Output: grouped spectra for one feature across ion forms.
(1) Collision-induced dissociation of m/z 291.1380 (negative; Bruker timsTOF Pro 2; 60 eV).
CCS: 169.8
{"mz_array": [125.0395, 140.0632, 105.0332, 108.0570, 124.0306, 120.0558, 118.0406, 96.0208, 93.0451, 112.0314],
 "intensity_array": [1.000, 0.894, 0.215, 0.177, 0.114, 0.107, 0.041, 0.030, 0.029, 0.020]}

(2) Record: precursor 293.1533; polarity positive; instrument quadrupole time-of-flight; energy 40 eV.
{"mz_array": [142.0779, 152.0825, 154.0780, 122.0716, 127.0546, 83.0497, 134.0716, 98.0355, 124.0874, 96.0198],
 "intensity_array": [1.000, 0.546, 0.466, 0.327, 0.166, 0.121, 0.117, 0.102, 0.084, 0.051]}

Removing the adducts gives 292.1453 from 291.1380 as [M-H]-; 292.1460 from 293.1533 as [M+H]+.
1. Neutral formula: C13H17FN6O
2. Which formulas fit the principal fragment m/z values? from the [M-H]- precursor, 140.0632 C6H7FN3-; 124.0306 C5H3FN3-; 120.0558 C6H6N3-; 118.0406 C6H4N3-; 108.0570 C5H6N3-
3. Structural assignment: CCc1ncnc(NCC2CCOC2c2ncn[nH]2)c1F
4. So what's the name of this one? 6-ethyl-5-fluoro-N-{[(2S,3S)-2-(1H-1,2,4-triazol-5-yl)oxolan-3-yl]methyl}pyrimidin-4-amine
